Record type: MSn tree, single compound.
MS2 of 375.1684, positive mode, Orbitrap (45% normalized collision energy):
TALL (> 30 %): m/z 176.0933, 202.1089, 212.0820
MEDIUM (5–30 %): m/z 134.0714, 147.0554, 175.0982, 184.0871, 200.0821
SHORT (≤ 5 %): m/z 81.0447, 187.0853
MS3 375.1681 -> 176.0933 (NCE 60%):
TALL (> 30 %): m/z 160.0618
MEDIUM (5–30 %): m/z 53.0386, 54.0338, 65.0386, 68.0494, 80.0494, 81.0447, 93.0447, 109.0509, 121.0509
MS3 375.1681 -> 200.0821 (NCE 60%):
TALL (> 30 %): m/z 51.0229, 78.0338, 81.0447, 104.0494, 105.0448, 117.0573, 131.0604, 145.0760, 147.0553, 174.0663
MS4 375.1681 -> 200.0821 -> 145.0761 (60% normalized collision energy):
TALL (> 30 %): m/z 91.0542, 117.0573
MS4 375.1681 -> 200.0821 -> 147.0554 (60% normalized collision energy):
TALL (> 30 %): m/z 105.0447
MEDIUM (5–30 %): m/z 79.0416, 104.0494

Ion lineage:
C19H19N8O+ -(C11H9N3O)-> C8H10N5+
C19H19N8O+ -(C8H9N5)-> C11H10N3O+ -(C2HNO)-> C9H9N2+
C19H19N8O+ -(C8H9N5)-> C11H10N3O+ -(C3H3N)-> C8H7N2O+
1. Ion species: [M+H]+
2. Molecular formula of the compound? C19H18N8O
3. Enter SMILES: Cc1nc2ncnn2c(N2CC(n3nc(-c4ccncc4)ccc3=O)C2)c1C
